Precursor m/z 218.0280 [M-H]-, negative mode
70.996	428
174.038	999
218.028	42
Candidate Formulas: C11H9NO2S (-0.6 ppm), C5H8F3NO5 (-0.8 ppm), C8H7F2NO4 (+4.4 ppm), C6H12F3NS2 (-4.8 ppm); 6 CHNOPSFCl formulas within 5 ppm
Formula: C11H9NO2S
Groups: carboxylic acid; benzene ring; thiazole
Smiles: Cc1nc(-c2ccccc2)sc1C(=O)O
Instrument: Orbitrap ID-X
Collision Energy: NCE 15
